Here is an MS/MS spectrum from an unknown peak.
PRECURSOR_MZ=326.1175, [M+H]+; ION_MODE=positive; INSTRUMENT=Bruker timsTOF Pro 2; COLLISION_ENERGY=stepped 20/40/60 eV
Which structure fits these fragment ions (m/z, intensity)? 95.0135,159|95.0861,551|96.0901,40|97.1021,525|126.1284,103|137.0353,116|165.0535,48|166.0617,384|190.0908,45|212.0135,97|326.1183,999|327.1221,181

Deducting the [M+H]+ adduct from the precursor gives 326.1175 - 1.0073 = 325.1102 Da.
Neutral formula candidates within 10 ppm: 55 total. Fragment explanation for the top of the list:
C14H17ClFN5O -1.1 ppm, 90%
C14H19N3O4S +1.8 ppm, 90%
C12H21F2N3OS2 +2.5 ppm, 88%
Result: C14H19N3O4S (+1.8 ppm, RDBE 7). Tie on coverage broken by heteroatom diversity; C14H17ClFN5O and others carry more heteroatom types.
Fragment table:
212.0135 C7H6N3O3S+, loss of C7H14O
190.0908 C8H16NO2S+, loss of C6H4N2O2
166.0617 C7H8N3O2+, loss of C7H12O2S
137.0353 C6H5N2O2+, loss of C8H15NO2S
97.1021 C7H13+, loss of C7H7N3O4S
95.0861 C7H11+, loss of C7H9N3O4S
Substructures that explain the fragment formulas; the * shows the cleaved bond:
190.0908 *CNS(=O)(=O)CC1CCCCC1
166.0617 *NCc1noc(-c2ccco2)n1
137.0353 *c1noc(-c2ccco2)n1
97.1021 *CC1CCCCC1
The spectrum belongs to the C14H19N3O4S compound O=S(=O)(CC1CCCCC1)NCc1noc(-c2ccco2)n1.
